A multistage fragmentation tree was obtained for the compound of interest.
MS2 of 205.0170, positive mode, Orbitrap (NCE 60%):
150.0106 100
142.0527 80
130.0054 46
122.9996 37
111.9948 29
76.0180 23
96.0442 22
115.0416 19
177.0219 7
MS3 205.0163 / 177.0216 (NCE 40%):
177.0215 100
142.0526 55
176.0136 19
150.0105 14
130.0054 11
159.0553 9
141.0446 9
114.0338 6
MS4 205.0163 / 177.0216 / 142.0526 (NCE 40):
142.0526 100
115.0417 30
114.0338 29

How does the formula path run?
C10H6ClN2O+, minus CO gives C9H6ClN2+, minus Cl gives C9H6N2+
adduct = [M+H-H2O]+
formula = C10H7ClN2O2
smiles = O=C(O)c1cccn1-c1ncccc1Cl
